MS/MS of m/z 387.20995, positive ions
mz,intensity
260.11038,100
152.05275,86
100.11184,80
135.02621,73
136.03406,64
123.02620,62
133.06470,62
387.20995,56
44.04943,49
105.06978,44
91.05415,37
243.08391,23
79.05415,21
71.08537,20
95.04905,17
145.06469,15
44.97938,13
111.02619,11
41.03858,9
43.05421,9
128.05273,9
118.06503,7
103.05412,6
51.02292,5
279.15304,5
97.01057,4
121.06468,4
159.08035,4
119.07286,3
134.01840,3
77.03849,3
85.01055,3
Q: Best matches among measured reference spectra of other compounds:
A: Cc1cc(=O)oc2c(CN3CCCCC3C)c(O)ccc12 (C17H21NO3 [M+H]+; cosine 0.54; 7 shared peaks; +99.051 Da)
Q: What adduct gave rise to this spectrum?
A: [M+H]+
Q: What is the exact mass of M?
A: 386.2028
Q: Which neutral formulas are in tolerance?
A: C22H30N2O2S (-0.3 ppm), C21H32ClFO3 (+0.7 ppm), C19H34ClF3S (+1.3 ppm), C22H27F5 (-1.6 ppm), C14H29ClF2N6O2 (+4.7 ppm); 36 CHNOPSFCl formulas within 5 ppm
Q: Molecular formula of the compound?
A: C22H30N2O2S
Q: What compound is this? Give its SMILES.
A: CCC(C)CNCC(=O)N1CCc2sccc2C1COc1cccc(C)c1
Q: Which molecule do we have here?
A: RU-SKI 43
Q: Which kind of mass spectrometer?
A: Orbitrap ID-X, MSn scans merged into one pseudo-MS2
Q: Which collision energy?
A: merged NCE 20/30/40/60
